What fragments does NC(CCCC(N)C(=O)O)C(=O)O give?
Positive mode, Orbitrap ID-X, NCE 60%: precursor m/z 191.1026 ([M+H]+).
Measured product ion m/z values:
55.054 758 C4H7+
56.049 323 C3H6N+
67.054 26 C5H7+
82.065 999 C5H8N+
84.080 207 C5H10N+
128.070 92 C6H10NO2+
